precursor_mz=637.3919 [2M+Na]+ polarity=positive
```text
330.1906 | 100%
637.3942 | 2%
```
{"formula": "C15H25N5O2", "fragments": "330.1906 C15H25N5NaO2+", "instrument": "Bruker timsTOF Pro 2", "collision_energy": "20 eV", "ccs": "258.1"}
